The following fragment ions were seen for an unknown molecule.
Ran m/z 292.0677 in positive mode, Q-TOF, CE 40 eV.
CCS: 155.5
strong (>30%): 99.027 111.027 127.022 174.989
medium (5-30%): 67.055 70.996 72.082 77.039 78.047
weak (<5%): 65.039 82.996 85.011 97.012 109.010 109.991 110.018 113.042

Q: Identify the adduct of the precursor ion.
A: [M+H]+
Q: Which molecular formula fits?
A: C11H17NO4S2
Q: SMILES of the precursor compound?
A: Cc1cc(C)c(S(=O)(=O)N(CC(=O)O)C(C)C)s1
